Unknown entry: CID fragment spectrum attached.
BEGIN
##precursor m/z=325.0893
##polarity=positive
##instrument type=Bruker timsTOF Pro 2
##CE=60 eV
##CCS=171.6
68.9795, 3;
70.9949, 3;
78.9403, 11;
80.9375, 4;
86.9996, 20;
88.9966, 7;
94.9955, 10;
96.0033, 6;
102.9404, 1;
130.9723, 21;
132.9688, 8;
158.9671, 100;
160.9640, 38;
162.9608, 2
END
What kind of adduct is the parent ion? [M+H]+
Deduce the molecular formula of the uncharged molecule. C14H17ClN4OS
Identify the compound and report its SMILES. Cc1csc(C(=O)N2CCC(Cn3ccnn3)CC2)c1Cl
